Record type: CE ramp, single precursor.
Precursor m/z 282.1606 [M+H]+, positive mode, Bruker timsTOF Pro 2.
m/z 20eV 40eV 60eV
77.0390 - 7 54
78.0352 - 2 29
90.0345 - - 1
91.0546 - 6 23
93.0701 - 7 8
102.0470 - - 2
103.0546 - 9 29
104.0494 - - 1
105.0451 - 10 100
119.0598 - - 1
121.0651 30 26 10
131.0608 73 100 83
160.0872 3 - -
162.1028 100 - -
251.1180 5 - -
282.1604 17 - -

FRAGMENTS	162.1028 C9H12N3+, 131.0608 C8H7N2+, 121.0651 C8H9O+, 103.0546 C8H7+, 91.0546 C7H7+, 77.0390 C6H5+
FORMULA	C17H19N3O
SMILES	CC(c1cccc(O)c1)N(C)Cc1cn2ccccc2n1
